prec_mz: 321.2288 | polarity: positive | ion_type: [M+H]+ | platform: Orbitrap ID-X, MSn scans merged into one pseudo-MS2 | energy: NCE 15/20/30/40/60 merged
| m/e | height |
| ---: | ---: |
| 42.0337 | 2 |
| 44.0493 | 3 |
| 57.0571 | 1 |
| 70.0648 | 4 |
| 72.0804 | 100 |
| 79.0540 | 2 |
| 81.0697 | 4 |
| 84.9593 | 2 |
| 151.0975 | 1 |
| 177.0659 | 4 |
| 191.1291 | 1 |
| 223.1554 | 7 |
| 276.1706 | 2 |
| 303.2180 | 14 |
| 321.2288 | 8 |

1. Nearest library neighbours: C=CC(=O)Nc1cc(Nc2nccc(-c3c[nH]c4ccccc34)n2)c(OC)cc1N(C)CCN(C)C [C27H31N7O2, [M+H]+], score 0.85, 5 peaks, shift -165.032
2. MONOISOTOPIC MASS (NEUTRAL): 320.2212
3. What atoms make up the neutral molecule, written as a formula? C17H28N4O2
4. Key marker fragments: 70.0648 = pyrrolinium (proline/pyrrolidine immonium)
5. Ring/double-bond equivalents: 6
6. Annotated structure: CN(C)CCOc1cc(CNC(=O)N2CCCC2(C)C)ccn1
